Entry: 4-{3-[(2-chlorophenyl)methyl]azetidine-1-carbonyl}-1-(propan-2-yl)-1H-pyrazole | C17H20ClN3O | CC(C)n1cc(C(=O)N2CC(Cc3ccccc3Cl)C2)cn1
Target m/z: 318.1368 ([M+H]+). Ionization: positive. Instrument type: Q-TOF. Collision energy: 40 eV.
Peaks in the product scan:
95.0246:999[C4H3N2O+] 125.0157:170[C7H6Cl+] 129.0704:50[C10H9+] 130.0780:83[C10H10+] 137.0715:327[C7H9N2O+] 165.0472:47[C10H10Cl+]
CCS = 177.6
